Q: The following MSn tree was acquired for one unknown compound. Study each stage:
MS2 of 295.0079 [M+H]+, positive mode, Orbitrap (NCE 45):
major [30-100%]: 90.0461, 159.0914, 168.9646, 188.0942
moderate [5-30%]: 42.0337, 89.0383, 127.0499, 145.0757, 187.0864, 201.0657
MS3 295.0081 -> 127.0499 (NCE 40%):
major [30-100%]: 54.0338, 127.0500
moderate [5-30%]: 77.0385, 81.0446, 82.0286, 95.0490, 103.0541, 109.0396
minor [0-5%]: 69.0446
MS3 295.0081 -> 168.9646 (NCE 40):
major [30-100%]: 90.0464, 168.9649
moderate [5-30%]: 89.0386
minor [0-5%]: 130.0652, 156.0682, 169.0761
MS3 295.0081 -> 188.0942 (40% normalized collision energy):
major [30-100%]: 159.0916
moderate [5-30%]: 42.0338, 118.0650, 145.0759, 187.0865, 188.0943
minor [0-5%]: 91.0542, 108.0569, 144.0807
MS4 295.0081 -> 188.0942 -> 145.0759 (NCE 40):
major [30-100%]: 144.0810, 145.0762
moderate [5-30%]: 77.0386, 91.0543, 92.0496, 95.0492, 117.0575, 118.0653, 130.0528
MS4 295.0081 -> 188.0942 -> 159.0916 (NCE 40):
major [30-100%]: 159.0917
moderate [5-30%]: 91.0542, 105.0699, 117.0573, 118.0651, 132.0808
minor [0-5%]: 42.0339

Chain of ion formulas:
C12H12BrN2O2+ -(C7H5Br)-> C5H7N2O2+
C12H12BrN2O2+ -(C5H6N2O2)-> C7H6Br+
C12H12BrN2O2+ -(CBrO)-> C11H12N2O+ -(C2H3O)-> C9H9N2+
C12H12BrN2O2+ -(CBrO)-> C11H12N2O+ -(CHO)-> C10H11N2+
formula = C12H11BrN2O2
smiles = Cc1cc(Oc2nccn(C)c2=O)ccc1Br
